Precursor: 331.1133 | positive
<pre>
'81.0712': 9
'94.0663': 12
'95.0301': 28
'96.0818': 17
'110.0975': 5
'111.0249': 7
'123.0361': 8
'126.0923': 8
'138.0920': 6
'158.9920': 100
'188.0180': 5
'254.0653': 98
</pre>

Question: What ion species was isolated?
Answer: [M+H]+
Question: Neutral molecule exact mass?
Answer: 330.1050
Question: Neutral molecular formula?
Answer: C14H19FN2O4S
Question: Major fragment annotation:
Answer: 254.0653 C12H13FNO2S+; 158.9920 C6H4FO2S+; 95.0301 C6H4F+
Question: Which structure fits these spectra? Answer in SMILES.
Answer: CNC(=O)CC1(O)CCCN(S(=O)(=O)c2ccccc2F)C1
Question: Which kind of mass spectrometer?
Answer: Bruker timsTOF Pro 2
Question: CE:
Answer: 40 eV
Question: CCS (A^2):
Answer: 166.9
